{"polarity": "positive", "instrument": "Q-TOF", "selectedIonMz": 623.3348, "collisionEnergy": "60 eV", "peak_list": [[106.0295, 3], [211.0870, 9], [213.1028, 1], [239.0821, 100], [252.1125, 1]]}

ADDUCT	[2M+H]+
FORMULA	C18H21N3O2
FRAGMENTS	239.0821 C14H11N2O2+; 211.0870 C13H11N2O+
SMILES	Cc1ccc(NC(=O)c2cccnc2)cc1C(=O)N(C)C(C)C
